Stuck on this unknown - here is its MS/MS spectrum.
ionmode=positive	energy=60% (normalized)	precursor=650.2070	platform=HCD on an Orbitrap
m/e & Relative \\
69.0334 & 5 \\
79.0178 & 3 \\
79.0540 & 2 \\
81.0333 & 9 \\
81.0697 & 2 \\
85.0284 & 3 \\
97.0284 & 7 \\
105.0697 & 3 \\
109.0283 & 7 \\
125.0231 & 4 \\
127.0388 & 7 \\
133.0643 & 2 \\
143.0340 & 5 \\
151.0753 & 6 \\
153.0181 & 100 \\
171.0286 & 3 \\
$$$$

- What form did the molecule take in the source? [M+NH4]+
- Formula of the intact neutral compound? C30H32O15
- Assigned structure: CC12CC3(O)OC(O1)C1(COC(=O)c4ccccc4)C3CC21OC1OC(COC(=O)c2cc(O)c(O)c(O)c2)C(O)C(O)C1O
- Library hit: galloylpaeoniflorin
